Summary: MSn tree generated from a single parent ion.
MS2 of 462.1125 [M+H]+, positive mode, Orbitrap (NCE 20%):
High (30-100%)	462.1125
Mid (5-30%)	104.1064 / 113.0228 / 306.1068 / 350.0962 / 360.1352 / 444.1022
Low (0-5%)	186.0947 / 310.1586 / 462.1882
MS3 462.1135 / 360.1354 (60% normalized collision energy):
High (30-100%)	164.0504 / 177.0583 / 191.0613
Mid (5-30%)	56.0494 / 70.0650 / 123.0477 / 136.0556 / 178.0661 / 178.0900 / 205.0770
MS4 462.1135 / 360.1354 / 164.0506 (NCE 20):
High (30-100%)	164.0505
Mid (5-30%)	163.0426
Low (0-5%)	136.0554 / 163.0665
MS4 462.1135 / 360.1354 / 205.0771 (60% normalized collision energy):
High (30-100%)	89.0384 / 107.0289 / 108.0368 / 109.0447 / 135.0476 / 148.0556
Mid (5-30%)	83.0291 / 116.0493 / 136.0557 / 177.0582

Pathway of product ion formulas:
C21H21FN3O6S+, minus C3H2O2S gives C18H19FN3O4+, minus C7H9NO3 gives C11H10FN2O+
- What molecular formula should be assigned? C21H20FN3O6S
- Which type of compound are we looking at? Quinoline carboxylic acids
- 2D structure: Cc1oc(=O)oc1CN1CCN(c2cc3c(cc2F)c(=O)c(C(=O)O)c2n3C(C)S2)CC1
- Give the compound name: Prulifloxacin
